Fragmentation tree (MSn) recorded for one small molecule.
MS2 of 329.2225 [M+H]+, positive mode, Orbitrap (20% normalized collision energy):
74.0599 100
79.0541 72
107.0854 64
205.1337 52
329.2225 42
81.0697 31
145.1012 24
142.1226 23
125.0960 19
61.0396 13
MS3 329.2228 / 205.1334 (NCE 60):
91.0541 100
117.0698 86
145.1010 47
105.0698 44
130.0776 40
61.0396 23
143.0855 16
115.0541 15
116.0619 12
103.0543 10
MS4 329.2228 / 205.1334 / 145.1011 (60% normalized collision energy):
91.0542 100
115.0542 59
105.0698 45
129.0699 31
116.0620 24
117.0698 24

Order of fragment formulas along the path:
C20H29N2O2+, minus C8H12O gives C12H17N2O+, minus CH4N2O gives C11H13+
Formula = C20H28N2O2
Smiles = CC1(C)CC(NC(=O)NC2CCOC(C3CC3)C2)c2ccccc21
